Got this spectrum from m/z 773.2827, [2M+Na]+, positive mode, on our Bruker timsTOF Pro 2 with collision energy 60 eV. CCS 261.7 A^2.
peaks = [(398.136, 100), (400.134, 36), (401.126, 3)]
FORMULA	C18H22ClN5O2
